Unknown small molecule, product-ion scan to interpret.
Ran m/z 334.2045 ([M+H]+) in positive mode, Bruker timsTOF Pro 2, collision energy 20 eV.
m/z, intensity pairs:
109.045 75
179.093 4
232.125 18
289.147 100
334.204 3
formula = C17H24FN5O
smiles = CN(Cc1ccc(F)cc1)C(=O)NCC(c1cnn(C)c1)N(C)C
